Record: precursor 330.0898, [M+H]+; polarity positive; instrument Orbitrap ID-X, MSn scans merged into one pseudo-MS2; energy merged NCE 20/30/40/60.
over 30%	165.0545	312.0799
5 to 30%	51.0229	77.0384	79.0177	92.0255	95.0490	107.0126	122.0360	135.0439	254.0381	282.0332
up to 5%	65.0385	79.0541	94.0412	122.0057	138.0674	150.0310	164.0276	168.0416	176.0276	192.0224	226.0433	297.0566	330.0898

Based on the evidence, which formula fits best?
C16H15N3O3S
Loss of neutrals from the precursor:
H2O (water) to 312.0799
Which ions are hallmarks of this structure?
135.0439 = methylenedioxybenzyl or methoxybenzoyl; 77.0384 = phenyl
2D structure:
COc1ccc(C(=O)Nc2c(C)ccc3nsnc23)c(OC)c1
